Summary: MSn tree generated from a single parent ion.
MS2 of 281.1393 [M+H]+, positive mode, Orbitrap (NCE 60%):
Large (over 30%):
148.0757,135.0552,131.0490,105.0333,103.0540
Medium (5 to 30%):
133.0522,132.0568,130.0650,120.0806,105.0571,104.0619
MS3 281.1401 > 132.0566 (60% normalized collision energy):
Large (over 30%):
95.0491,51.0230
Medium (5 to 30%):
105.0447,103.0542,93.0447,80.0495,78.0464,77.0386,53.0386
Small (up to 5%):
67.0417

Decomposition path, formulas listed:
C16H17N4O+ -(C7H9N4)-> C9H8O+
Question: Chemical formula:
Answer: C16H16N4O
Question: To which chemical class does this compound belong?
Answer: Pyrrolopyridines
Question: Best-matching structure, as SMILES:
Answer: CC(N)c1ccc(C(=O)Nc2ccnc3[nH]ccc23)cc1
